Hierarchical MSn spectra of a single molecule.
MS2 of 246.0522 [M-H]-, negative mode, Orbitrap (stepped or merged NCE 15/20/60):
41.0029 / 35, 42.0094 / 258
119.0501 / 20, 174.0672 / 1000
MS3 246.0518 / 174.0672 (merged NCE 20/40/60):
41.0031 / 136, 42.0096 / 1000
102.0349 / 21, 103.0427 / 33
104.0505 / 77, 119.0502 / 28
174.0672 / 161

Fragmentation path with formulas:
C11H8N3O4-, minus C2O3 gives C9H8N3O-
{"formula": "C11H9N3O4", "smiles": "[N-]=[N+]=NCc1cccc(C(O)=CC(=O)C(=O)O)c1", "name": "HIV-1 Integrase Inhibitor"}
